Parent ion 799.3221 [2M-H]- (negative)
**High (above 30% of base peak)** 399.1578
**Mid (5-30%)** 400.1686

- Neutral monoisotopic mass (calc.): 400.1648
- What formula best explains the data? C22H20N6O2
- What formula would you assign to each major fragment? 399.1578 C22H19N6O2-
- MS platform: Bruker timsTOF Pro 2
- Which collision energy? 40 eV
- CCS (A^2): 286.9
